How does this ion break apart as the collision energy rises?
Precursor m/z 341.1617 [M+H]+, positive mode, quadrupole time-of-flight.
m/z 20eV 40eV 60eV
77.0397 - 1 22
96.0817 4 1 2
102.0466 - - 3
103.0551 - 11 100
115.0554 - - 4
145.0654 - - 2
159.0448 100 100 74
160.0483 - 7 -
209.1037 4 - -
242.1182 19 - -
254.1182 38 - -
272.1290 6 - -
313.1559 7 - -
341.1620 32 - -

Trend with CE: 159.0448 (C10H7O2+) dominant early, 103.0551 (C8H7+) dominant late.
Fragments	254.1182 C16H16NO2+; 242.1182 C15H16NO2+; 159.0448 C10H7O2+; 103.0551 C8H7+; 77.0397 C6H5+
Formula	C18H20N4O3
Smiles	Cc1ccc2oc(C(=O)N3CCCC(O)(Cn4ccnn4)C3)cc2c1
